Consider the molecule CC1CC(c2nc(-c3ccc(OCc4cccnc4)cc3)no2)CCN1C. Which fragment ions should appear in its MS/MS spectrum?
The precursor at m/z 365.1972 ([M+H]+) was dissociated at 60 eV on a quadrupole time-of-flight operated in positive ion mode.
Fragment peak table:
140.107 47
112.112 71 C7H14N+
107.073 17
98.097 100 C6H12N+
98.061 38
97.089 8 C6H11N+
93.058 63 C6H7N+
92.050 20 C6H6N+
84.080 9 C5H10N+
83.086 31 C6H11+
81.070 11 C6H9+
70.065 17 C4H8N+
CCS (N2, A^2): 198.4
